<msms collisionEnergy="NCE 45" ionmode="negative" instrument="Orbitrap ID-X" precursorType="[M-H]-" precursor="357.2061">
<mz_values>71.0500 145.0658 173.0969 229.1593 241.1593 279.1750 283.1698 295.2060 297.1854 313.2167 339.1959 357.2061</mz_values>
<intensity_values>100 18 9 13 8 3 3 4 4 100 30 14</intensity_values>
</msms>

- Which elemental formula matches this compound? C22H30O4
- Interpreted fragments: 339.1959 C22H27O3-; 313.2167 C21H29O2-; 297.1854 C20H25O2-; 241.1593 C17H21O-; 229.1593 C16H21O-; 173.0969 C12H13O-; 145.0658 C10H9O-; 71.0500 C4H7O-
- Predicted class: Steroids and steroid derivatives / Androstane steroids
- Anyone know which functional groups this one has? carboxylic acid, ketone, alcohol, steroid-type tetracycle
- SMILES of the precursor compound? CC12CCC(=O)C=C1C=CC1C2CCC2(C)C1CCC2(O)CCC(=O)O
- Substance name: Canrenoic acid
